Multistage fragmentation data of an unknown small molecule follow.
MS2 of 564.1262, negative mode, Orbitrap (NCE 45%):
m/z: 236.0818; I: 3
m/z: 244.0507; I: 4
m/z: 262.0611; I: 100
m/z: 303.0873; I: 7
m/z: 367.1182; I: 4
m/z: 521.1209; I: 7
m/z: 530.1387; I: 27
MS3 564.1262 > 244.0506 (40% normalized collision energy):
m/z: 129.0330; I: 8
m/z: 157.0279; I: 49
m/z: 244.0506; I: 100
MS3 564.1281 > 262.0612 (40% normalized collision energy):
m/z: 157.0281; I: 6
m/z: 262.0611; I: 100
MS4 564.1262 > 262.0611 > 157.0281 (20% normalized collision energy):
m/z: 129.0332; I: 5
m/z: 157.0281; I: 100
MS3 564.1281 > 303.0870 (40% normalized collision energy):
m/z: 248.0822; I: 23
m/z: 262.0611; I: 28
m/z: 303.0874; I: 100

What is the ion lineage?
C29H22N7O2S2- -(C14H16N4OS2)-> C15H6N3O-
C29H22N7O2S2- -(C14H14N4S2)-> C15H8N3O2- -(C7H5O)-> C8H3N3O-
Question: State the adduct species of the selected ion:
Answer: [M-H]-
Question: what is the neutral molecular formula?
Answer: C29H23N7O2S2
Question: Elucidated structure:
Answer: O=C(c1ccccc1)c1ccc2nc(NC(=O)c3csc(C4CCN(c5ncnc6ccsc56)CC4)n3)[nH]c2c1
